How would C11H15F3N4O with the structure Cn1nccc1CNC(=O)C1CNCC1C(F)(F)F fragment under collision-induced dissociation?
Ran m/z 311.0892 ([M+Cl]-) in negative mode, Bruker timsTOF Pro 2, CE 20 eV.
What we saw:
(311.0852, 5)
(275.1122, 81) [C11H14F3N4O-]
(255.1061, 100) [C11H13F2N4O-]
(235.1006, 59) [C11H12FN4O-]
(215.0936, 30) [C11H11N4O-]
(208.0889, 4) [C10H11FN3O-]
(188.0827, 9) [C10H10N3O-]
(187.0974, 5) [C10H11N4-]
(91.0293, 4) [C5H3N2-]
CCS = 172.3
